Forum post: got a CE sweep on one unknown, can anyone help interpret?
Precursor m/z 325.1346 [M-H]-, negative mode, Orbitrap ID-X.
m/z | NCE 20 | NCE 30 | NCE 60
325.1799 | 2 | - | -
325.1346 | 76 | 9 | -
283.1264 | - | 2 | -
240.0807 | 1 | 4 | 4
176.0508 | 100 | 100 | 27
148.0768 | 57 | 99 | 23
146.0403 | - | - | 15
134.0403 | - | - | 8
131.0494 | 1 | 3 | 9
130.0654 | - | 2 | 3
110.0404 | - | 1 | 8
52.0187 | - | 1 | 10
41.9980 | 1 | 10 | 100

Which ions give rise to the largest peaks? 148.0768 C9H10NO-; 146.0403 C9H5FN-; 52.0187 C3H2N-; 41.9980 CNO-. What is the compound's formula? C19H19FN2O2. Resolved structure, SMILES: O=C(CCc1ccccc1)NC1CC(=O)N(c2ccc(F)cc2)C1.
